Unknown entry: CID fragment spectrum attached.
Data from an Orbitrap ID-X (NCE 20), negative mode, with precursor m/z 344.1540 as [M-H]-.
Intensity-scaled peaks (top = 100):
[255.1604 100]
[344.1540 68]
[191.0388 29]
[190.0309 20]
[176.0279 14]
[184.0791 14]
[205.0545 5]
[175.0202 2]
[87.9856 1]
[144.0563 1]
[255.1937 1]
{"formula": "C17H23N5OS", "smiles": "c1(-c2ccccc2)nnc(SCC(=O)NC2CCCCC2C)n1N"}
